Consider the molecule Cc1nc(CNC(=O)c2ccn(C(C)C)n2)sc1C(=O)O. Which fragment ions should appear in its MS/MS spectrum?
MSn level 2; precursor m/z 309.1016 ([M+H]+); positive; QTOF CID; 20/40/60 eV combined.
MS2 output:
{"m_z": [95.0244,137.0712,155.0277,156.0117,291.0913,292.0787,309.1019],
 "RelativeIntensity": [100,81,7,20,4,3,32]}
Collision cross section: 175.4
